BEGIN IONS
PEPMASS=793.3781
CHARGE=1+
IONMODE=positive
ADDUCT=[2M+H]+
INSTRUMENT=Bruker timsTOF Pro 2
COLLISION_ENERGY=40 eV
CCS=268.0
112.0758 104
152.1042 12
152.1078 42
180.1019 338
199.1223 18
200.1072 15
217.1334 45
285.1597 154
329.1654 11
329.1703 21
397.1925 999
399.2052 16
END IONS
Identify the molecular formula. C23H25FN2O3
Write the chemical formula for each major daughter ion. 397.1925 C23H26FN2O3+, 285.1597 C17H21N2O2+, 217.1334 C13H17N2O+, 180.1019 C10H14NO2+, 112.0758 C6H10NO+
Give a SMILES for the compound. C1CC1C(=O)N1CCC(C(=O)Nc2cccc(COc3cccc(F)c3)c2)CC1
